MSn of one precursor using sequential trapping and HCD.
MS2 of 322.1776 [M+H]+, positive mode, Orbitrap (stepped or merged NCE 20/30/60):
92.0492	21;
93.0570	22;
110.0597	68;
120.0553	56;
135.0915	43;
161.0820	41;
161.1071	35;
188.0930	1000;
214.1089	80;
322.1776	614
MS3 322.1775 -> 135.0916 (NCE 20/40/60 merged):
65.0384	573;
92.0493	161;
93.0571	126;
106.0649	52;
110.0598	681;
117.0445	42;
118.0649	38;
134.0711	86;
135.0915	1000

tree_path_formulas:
C17H20N7+ -(C9H9N5)-> C8H11N2+
formula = C17H19N7
name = 3-(1H-pyrazol-1-yl)-6-{4-[(pyridin-2-yl)methyl]piperazin-1-yl}pyridazine
smiles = c1ccc(CN2CCN(c3ccc(-n4cccn4)nn3)CC2)nc1
